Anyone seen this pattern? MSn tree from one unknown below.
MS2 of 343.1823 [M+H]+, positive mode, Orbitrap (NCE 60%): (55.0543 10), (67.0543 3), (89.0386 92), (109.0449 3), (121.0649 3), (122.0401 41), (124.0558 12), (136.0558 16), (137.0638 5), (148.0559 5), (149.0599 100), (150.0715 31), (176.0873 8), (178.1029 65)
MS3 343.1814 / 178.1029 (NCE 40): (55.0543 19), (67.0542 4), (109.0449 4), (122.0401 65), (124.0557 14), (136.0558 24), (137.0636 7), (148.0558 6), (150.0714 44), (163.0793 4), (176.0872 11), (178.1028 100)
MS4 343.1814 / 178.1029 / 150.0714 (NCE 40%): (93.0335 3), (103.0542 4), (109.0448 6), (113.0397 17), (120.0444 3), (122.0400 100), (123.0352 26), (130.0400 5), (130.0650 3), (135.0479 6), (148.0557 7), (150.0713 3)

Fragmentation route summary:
C20H24FN2O2+, minus C9H11NO2 gives C11H13FN+, minus C2H4 gives C9H9FN+
What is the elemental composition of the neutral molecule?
C20H23FN2O2
Q: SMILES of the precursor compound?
COCc1ccc(C(=O)NC2CCCN(c3ccccc3F)C2)cc1
